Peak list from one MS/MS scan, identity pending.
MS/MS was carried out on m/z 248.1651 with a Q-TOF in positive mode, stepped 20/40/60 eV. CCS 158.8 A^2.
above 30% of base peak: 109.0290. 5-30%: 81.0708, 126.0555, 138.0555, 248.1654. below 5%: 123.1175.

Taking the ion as [M+H-H2O]+, the neutral mass is 248.1651 + 17.0033 = 265.1684 Da.
Searched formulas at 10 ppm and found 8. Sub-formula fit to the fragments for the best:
C12H24FNO4 -2.1 ppm, 4%
C15H23NO3 +2.2 ppm, 95%
C10H24ClN5O +5.5 ppm, 4%
Best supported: C15H23NO3, mass error +2.2 ppm, RDBE 5.
The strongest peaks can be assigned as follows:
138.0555 C7H8NO2+, loss of C8H14
126.0555 C6H8NO2+, loss of C9H14
123.1175 C9H15+, loss of C6H7NO2
109.0290 C6H5O2+, loss of C9H17N
81.0708 C6H9+, loss of C9H13NO2
Which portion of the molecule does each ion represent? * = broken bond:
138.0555 *CNC(=O)c1ccoc1C
126.0555 *NC(=O)c1ccoc1C
123.1175 *CC(*)(C)C1CCCCC1
109.0290 *C(=O)c1ccoc1C
Identity: N-(2-cyclohexyl-2-hydroxypropyl)-2-methylfuran-3-carboxamide, C15H23NO3, structure C1CCC(C(C)(O)CNC(=O)c2ccoc2C)CC1.
